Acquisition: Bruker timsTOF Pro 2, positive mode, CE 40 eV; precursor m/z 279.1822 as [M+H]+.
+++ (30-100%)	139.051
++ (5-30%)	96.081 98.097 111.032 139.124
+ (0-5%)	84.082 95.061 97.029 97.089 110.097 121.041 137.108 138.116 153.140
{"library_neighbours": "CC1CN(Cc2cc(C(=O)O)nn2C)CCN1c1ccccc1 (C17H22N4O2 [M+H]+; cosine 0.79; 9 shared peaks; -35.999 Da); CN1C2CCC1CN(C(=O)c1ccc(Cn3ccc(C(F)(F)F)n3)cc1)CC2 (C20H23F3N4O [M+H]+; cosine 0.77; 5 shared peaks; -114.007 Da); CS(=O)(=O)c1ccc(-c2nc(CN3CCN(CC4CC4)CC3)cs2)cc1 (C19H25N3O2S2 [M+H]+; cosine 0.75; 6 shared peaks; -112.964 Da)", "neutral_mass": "278.1743", "formula": "C14H22N4O2", "fragments": "139.124 C8H15N2+; 139.051 C6H7N2O2+; 98.097 C6H12N+", "diagnostic_ions": "84.082 = tetrahydropyridinium (piperidine type)", "rdbe": "6", "smiles": "Cn1nc(C(=O)O)cc1CN1CCN2CCCCC2C1"}
